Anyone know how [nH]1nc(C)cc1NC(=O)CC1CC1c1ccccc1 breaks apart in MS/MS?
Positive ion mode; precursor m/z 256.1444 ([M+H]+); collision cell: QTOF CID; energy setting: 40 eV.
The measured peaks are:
strong (>30%): 91.0545 [C7H7+] 98.0717 [C4H8N3+] 117.0702 [C9H9+] 124.0509 [C5H6N3O+] 131.0859 [C10H11+]
medium (5-30%): 81.0451 [C4H5N2+] 96.0560 [C4H6N3+] 115.0544 [C9H7+] 129.0701 [C10H9+] 141.0703 [C11H9+] 144.0572 [C8H6N3+]
weak (<5%): 108.0563 [C5H6N3+] 159.0810 [C11H11O+]
